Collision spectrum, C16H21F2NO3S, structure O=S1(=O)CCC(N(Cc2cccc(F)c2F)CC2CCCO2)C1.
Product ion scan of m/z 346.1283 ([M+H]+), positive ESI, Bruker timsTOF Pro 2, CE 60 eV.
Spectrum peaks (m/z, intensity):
77.039|2
101.021|11
107.030|7
127.036|100
CCS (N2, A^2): 172.9
